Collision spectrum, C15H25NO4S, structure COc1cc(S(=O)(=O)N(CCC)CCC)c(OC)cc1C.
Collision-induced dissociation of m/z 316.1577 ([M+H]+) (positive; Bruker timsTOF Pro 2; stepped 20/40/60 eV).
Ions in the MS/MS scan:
strong (>30%): 91.0553 100.1131 121.0658 123.0814 139.0764 151.0759 167.0711 215.0380 316.1588
medium (5-30%): 77.0399 106.0423 108.0578
CCS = 169.7
